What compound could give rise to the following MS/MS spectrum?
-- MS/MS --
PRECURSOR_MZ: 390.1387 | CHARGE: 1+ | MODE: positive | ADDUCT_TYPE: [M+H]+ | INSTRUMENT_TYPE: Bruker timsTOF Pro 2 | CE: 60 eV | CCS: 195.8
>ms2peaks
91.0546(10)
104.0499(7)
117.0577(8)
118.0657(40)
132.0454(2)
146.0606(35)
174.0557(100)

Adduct [M+H]+ -> M = 390.1387 - 1.0073 = 389.1314 Da
10 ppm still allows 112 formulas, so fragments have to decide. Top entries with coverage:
C15H18F3N5O4 +0.9 ppm, 100%
C21H19N5OS +1.0 ppm, 100%
C20H21ClFN3O2 +2.0 ppm, 100%
C13H23N7O3S2 +2.7 ppm, 100%
Explained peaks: C20H21ClFN3O2 ties C15H18F3N5O4. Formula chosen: C20H21ClFN3O2 (+2.0 ppm, RDBE 11).
How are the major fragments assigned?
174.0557 C10H8NO2+, loss of C10H14ClFN2
118.0657 C8H8N+, loss of C12H14ClFN2O2
117.0577 C8H7N+, loss of C12H15ClFN2O2
104.0499 C7H6N+, loss of C13H16ClFN2O2
91.0546 C7H7+, loss of C13H15ClFN3O2; benzyl/tropylium
Candidate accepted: c12ccc(C(=O)NCC(c3c(F)cccc3Cl)N(C)C)cc1CCC(=O)N2, C20H21ClFN3O2.
